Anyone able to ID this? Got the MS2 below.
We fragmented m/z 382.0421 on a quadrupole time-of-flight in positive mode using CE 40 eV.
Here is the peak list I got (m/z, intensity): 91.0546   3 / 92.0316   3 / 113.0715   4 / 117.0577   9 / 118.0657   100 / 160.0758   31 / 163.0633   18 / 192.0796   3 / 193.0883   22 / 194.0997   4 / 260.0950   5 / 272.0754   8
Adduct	[M+H]+
Neutral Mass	381.0341
Precursor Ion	C16H16NO6S2+
Fragments	118.0657 C8H8N+, 117.0577 C8H7N+
Diagnostic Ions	91.0546 = benzyl/tropylium
Formula	C16H15NO6S2
Rdbe	10
Groups	carboxylic acid; aniline nitrogen; sulfonamide; benzene ring
Smiles	CS(=O)(=O)c1ccccc1S(=O)(=O)N1c2ccccc2CC1C(=O)O
